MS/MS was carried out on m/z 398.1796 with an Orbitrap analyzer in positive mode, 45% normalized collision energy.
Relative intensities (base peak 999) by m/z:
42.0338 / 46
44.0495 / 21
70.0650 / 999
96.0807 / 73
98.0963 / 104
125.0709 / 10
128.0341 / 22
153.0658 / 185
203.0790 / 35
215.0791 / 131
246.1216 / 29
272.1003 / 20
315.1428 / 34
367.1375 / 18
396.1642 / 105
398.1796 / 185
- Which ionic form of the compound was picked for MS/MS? [M+H]+
- Give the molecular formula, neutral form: C18H22F3N5O2
- Assigned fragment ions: 215.0791 C10H10F3N2+; 153.0658 C7H9N2O2+; 98.0963 C6H12N+; 96.0807 C6H10N+; 70.0650 C4H8N+
- IHD? 9
- Deduced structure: Cc1cnc(C(=O)N2CCn3c(C(F)(F)F)nc(C4CCN(C)CC4)c3C2)o1
